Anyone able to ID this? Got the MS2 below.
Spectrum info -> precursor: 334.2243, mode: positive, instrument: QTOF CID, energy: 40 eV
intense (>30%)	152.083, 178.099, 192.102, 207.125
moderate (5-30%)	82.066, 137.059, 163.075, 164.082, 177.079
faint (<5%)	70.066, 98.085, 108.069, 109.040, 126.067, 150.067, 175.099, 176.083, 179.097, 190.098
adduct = [M+H]+
formula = C17H27N5O2
smiles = N1(C(=O)CN2CCN(c3cncc(OC)n3)CC2)CCCC(C)C1
